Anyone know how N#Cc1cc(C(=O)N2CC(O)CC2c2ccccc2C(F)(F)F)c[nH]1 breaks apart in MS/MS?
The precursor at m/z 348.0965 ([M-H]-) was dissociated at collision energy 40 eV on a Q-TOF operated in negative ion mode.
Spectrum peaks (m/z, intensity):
90.023	184
91.031	262
116.025	24
118.017	229
119.025	93
130.042	24
142.066	25
146.036	54
158.036	128
160.076	50
174.067	22
176.046	150
184.052	170
202.063	98
304.070	26
330.087	32
348.098	999
Ion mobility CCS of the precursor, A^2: 178.3
